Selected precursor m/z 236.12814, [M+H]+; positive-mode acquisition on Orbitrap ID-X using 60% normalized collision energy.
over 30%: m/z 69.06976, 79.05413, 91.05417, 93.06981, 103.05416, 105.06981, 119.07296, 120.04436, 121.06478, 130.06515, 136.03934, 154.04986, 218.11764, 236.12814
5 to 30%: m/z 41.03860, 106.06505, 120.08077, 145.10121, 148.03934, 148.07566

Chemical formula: C13H17NO3. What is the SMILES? CC(C)C1CCc2[nH]c(=O)c(C(=O)O)cc2C1.
